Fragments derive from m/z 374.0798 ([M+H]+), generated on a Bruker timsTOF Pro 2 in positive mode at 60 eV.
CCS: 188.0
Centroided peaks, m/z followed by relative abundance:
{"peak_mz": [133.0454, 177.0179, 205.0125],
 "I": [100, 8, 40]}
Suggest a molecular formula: C18H16FN3OS2. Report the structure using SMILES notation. O=C(c1ccc(-c2ccc(F)cc2)s1)N1CCN(c2nccs2)CC1.
